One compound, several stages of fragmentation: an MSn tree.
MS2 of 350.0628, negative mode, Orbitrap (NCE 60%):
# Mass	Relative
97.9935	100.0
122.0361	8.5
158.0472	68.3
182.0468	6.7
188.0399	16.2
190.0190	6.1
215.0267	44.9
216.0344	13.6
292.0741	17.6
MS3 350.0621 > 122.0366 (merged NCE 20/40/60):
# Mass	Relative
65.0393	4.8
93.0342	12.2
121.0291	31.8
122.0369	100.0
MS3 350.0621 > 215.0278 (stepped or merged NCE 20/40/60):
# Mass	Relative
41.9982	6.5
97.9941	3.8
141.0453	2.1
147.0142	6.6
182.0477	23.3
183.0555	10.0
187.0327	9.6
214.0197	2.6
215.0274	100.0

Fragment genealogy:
C15H16N3O3S2- -(C4H9NO2S)-> C11H7N2OS-
1. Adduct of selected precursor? [M-H]-
2. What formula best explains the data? C15H17N3O3S2
3. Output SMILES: Cc1ccc(C(=O)Nc2nccs2)cc1S(=O)(=O)N1CCCC1
